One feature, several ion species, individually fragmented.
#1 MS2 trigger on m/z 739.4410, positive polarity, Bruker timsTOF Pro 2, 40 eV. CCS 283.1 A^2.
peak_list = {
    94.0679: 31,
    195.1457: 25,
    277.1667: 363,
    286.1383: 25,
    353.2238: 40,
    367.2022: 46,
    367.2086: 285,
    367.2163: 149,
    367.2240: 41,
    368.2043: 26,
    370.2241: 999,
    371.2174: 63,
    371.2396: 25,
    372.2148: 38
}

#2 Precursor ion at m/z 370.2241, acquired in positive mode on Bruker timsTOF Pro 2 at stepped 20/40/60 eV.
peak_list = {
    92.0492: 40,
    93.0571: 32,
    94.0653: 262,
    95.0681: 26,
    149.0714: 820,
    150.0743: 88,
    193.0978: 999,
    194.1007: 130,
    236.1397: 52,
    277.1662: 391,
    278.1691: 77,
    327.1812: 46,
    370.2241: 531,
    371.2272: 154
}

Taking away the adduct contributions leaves 369.2169 from 739.4410 as [2M+H]+, 369.2168 from 370.2241 as [M+H]+.
Formula: C20H27N5O2
Fragments: from the [2M+H]+ precursor, 370.2241 C20H28N5O2+; 277.1667 C14H21N4O2+
Smiles: C(c1cccnc1)N1CCN(C(=O)c2nn(C)c3c2CC(C)OC3C)CC1
